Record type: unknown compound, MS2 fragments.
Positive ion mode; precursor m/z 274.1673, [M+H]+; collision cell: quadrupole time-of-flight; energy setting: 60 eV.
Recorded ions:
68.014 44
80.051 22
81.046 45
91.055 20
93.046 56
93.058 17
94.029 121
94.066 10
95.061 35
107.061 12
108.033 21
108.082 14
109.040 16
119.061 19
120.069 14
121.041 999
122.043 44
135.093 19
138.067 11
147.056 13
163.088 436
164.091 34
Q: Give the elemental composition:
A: C14H19N5O
Q: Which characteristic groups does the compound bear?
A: amide; pyrazole
Q: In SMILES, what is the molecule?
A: Cc1n[nH]c(C)c1NC(=O)c1cnn2c1CC(C)CC2
Q: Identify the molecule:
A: N-(3,5-dimethyl-1H-pyrazol-4-yl)-5-methyl-4H,5H,6H,7H-pyrazolo[1,5-a]pyridine-3-carboxamide
